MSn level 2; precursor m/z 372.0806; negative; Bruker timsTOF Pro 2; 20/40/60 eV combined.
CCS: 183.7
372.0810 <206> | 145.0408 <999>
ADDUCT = [M-H]-
CANDIDATE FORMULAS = C18H13F2N3O4 (+1.2 ppm), C22H16NO3P (+2.9 ppm), C18H17Cl2N5 (+4.8 ppm), C12H22Cl2FN5OS (-7.3 ppm), C14H17F2N5OS2 (+9.7 ppm); 132 CHNOPSFCl formulas within 10 ppm
FORMULA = C18H13F2N3O4
SMILES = O=C(CCn1ncc(=O)c2ccccc21)Nc1ccc2c(c1)OC(F)(F)O2
